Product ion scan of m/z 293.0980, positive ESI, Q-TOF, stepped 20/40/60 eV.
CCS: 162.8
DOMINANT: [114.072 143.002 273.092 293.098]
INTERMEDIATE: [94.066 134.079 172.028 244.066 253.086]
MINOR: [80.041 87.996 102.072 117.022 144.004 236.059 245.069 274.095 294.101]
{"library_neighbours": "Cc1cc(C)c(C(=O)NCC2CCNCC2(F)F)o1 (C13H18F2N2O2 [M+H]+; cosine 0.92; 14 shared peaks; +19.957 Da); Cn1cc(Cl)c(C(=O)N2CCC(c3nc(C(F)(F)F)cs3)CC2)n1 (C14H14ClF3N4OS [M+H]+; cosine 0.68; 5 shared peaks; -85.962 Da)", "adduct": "[M+H]+", "candidate_formulas": "C11H15ClF2N4O (+1.6 ppm), C11H17F5OS (-4.5 ppm), C19H16OS (-5.0 ppm); 45 CHNOPSFCl formulas within 10 ppm", "formula": "C11H15ClF2N4O", "precursor_ion": "C11H16ClF2N4O+", "fragments": "273.092 C11H15ClFN4O+; 244.066 C10H12ClFN3O+; 143.002 C5H4ClN2O+; 134.079 C6H10F2N+; 114.072 C6H9FN+", "neutral_losses": "FH (hydrogen fluoride) to 273.092", "smiles": "Cn1ncc(Cl)c1C(=O)NCC1CCNCC1(F)F"}
